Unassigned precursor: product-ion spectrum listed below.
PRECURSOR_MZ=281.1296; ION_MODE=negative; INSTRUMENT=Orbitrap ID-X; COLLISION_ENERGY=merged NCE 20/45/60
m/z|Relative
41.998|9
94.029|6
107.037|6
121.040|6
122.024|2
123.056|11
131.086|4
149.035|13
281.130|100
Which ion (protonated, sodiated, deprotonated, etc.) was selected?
[M-H]-
Suggest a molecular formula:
C17H18N2O2
Suggested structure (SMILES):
O=C(NCc1cncc(O)c1)C1CC1(C)c1ccccc1
